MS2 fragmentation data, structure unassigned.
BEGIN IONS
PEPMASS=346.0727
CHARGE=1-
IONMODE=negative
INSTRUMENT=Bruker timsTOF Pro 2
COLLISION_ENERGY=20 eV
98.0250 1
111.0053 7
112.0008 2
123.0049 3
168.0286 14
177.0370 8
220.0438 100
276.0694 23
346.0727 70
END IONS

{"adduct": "[M-H]-", "formula": "C15H16F3NO3S", "smiles": "COc1ccc2sc(C(=O)NCCC(O)C(F)(F)F)c(C)c2c1"}
